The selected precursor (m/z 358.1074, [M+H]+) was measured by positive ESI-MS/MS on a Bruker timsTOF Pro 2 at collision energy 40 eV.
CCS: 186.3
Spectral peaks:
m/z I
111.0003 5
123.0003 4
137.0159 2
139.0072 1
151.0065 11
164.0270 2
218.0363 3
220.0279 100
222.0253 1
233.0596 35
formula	C17H16ClN5O2
groups	amide, methoxy, benzene ring, pyridine, aryl chloride
smiles	COc1cccnc1N(C)C(=O)c1nn(-c2cccc(Cl)c2)nc1C
